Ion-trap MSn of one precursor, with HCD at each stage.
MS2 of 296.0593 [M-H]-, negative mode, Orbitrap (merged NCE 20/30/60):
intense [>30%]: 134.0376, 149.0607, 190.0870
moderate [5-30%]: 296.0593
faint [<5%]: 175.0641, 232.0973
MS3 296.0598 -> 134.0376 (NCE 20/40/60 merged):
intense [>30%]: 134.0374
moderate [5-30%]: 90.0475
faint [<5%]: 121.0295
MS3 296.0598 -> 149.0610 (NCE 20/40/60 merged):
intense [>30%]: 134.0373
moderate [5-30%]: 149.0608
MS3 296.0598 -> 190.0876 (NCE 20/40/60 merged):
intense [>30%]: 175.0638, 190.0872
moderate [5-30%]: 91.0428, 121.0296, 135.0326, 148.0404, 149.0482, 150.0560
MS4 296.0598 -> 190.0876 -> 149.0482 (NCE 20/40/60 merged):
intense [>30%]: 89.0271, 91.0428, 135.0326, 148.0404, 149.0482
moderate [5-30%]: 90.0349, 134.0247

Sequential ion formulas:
C13H14NO5S- -(C5H8NO3S)-> C8H6O2-
Molecular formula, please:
C13H15NO5S
In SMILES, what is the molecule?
COC(=O)c1ccc(S(=O)(=O)CC(=O)NC2CC2)cc1
Which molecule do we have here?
methyl 4-[(cyclopropylcarbamoyl)methanesulfonyl]benzoate
